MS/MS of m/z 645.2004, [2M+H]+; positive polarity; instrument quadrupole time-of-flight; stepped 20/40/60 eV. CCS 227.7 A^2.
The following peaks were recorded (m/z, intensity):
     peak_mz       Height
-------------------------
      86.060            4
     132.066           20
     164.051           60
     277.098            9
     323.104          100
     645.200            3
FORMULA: C15H15FN2O5
SMILES: O=C1CC(C(=O)N2CCOC(C(=O)O)C2)c2ccc(F)cc2N1
